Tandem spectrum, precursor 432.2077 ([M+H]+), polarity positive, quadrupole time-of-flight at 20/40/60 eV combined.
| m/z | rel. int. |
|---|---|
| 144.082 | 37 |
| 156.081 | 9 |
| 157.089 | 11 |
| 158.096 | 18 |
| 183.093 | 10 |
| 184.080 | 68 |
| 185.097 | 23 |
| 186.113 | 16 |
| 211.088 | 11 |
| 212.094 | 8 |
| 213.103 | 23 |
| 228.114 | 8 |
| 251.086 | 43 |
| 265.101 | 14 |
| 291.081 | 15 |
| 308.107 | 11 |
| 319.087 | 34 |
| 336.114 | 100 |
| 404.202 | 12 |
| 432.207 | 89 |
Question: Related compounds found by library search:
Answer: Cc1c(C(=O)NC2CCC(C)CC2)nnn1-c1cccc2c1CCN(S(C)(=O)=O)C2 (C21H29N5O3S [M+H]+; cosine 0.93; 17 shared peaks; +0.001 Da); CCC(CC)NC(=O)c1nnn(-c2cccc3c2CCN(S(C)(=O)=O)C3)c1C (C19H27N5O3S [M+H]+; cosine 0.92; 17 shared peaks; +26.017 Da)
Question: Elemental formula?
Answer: C21H29N5O3S
Question: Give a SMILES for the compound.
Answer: Cc1c(C(=O)NC2CCCCCC2)nnn1-c1cccc2c1CCN(S(C)(=O)=O)C2
